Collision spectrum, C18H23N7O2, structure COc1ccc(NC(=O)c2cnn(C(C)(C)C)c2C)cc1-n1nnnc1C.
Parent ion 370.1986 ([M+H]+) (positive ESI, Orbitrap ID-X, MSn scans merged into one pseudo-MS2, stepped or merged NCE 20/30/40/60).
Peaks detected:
productMz:314.137; height:73
productMz:311.175; height:51
productMz:286.130; height:165
productMz:271.119; height:85
productMz:204.077; height:93
productMz:189.053; height:54
productMz:178.098; height:414
productMz:165.102; height:192
productMz:163.074; height:239
productMz:147.079; height:56
productMz:123.068; height:65
productMz:109.040; height:999
productMz:83.060; height:131
productMz:82.029; height:82
productMz:53.039; height:91
productMz:40.018; height:67
